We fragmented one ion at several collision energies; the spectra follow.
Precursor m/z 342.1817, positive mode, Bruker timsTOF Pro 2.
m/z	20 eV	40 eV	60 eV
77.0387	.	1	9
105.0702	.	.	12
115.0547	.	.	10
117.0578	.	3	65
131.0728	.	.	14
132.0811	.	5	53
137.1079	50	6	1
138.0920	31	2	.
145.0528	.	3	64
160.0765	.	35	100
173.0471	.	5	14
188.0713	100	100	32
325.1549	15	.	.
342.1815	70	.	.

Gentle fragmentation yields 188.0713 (C11H10NO2+) as the main ion, while stronger fragmentation makes 160.0765 (C10H10NO+) the main ion.
Determine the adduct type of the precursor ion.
[M+H]+
So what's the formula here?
C19H23N3O3
What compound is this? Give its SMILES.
O=C1Nc2cc(C(=O)NC3CCC(=O)NC3C3CC3)ccc2C1(C)C
Which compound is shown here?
N-[(2S,3R)-2-cyclopropyl-6-oxopiperidin-3-yl]-3,3-dimethyl-2-oxo-2,3-dihydro-1H-indole-6-carboxamide
